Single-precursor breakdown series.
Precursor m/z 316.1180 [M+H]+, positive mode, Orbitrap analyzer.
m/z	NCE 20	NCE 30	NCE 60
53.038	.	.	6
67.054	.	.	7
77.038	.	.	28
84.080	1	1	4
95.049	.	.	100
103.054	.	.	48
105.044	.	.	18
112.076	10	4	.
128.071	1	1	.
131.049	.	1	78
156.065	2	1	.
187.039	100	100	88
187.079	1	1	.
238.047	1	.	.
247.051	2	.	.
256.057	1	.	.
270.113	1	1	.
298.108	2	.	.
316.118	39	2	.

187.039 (C11H7O3+) dominates at low energy and 95.049 (C6H7O+) at high energy.
Q: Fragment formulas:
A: 187.039 C11H7O3+; 131.049 C9H7O+; 95.049 C6H7O+; 77.038 C6H5+
Q: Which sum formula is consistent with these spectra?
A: C17H17NO5
Q: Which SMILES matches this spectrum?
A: O=C(O)C1CCN(C(=O)c2ccc(Oc3ccccc3)o2)CC1
